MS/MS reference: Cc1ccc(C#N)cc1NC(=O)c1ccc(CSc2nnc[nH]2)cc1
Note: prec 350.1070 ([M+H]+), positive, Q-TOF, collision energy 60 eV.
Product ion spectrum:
77.0389|3% C6H5+
89.0388|26% C7H5+
90.0467|100% C7H6+
102.0341|7% C7H4N+
105.0342|2% C7H5O+
107.0493|3% C7H7O+
118.0417|27%
121.0109|6% C7H5S+
129.0457|6% C8H5N2+
149.0060|4% C8H5OS+
157.0402|15% C9H5N2O+
192.0691|2% C13H8N2+
203.0741|3% C15H9N+
204.0794|3% C15H10N+
205.0767|5% C14H9N2+
206.0828|2% C14H10N2+
221.1063|2% C15H13N2+
229.0770|6% C16H9N2+
230.0821|3% C16H10N2+
231.0924|5% C16H11N2+
